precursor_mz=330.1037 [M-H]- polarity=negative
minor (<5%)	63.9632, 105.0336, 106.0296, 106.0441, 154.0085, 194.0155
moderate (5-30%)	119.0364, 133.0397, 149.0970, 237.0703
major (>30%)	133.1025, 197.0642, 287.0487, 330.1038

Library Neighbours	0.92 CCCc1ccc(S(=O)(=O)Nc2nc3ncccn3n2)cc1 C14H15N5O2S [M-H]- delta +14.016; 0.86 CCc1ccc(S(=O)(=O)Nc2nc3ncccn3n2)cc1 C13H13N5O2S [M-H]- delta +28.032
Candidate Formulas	C12H24ClFNO4P (-1.7 ppm), C15H17N5O2S (+2.1 ppm), C12H16ClF2N7 (-4.2 ppm), C8H17F3N7O2P (-7.2 ppm), C12H27ClNO3PS (-8.5 ppm); 59 CHNOPSFCl formulas within 10 ppm
Formula	C15H17N5O2S
Smiles	O=S(=O)(Nc1nc2ncccn2n1)c1ccc(CC(C)C)cc1
Instrument	Bruker timsTOF Pro 2
Collision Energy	40 eV
Ccs	182.5
